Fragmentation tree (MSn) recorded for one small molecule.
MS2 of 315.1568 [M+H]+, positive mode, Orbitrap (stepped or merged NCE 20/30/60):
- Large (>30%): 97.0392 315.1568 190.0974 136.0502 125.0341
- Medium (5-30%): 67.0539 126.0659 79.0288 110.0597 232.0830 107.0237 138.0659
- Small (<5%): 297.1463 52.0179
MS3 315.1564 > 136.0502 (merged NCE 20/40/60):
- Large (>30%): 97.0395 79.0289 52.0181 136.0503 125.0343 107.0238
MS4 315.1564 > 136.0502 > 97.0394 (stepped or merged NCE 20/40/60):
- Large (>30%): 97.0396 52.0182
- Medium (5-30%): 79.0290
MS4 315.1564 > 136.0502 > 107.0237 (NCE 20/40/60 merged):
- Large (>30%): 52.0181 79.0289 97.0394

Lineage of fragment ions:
C15H19N6O2+ -(C9H13N3O)-> C6H6N3O+ -(C2HN)-> C4H5N2O+
C15H19N6O2+ -(C9H13N3O)-> C6H6N3O+ -(CH3N)-> C5H3N2O+
formula	C15H18N6O2
name	3-METHOXY-N-[1-(PYRAZINE-2-CARBONYL)PIPERIDIN-4-YL]PYRAZIN-2-AMINE
smiles	COc1nccnc1NC1CCN(C(=O)c2cnccn2)CC1
